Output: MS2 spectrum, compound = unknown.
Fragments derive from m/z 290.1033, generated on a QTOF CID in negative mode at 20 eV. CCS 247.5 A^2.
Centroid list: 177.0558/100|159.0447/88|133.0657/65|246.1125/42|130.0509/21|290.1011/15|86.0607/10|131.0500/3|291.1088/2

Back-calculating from [M-H]-, 290.1033 + 1.0073 yields a neutral mass of 291.1106 Da.
How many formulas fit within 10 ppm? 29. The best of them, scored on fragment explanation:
C15H17NO5 -0.3 ppm, 99%
C7H19ClFN5O4 -1.3 ppm, 92%
C9H18N5O4P +3.2 ppm, 99%
C8H14FN7O4 +5.0 ppm, 99%
C11H13N7O3 +8.9 ppm, 87%
Tie-break: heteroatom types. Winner C15H17NO5 (-0.3 ppm, RDBE 8); runner-up C9H18N5O4P needs more element kinds.
With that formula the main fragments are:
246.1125 C14H16NO3-, loss of carbon dioxide (CO2)
159.0447 C10H7O2-, loss of C5H9NO3
133.0657 C9H9O-, loss of C6H7NO4
131.0500 C9H7O-, loss of C6H9NO4
130.0509 C5H8NO3-, loss of C10H8O2
86.0607 C4H8NO-, loss of C11H8O4
Annotated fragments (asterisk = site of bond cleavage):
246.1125 *C1COCCN1C(=O)C1COc2ccccc2C1
159.0447 *C(=O)C1COc2ccccc2C1
133.0657 *C1COc2ccccc2C1
131.0500 *C1COc2ccccc2C1
With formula C15H17NO5, the structure that explains the spectrum is O1CC(C(=O)N2CCOCC2C(=O)O)Cc2ccccc21.
